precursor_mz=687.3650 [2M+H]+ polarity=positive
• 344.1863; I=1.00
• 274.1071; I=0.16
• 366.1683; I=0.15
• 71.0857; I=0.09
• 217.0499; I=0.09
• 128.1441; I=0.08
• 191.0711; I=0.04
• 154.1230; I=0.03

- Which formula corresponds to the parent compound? C20H25NO4
- Top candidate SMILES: COc1ccc2c(CC(=O)N(C3CC3)C(C)C(C)C)cc(=O)oc2c1
- Substance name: N-cyclopropyl-2-(7-methoxy-2-oxo-2H-chromen-4-yl)-N-(3-methylbutan-2-yl)acetamide
- MS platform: Bruker timsTOF Pro 2
- Energy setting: stepped 20/40/60 eV
- CCS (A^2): 256.7
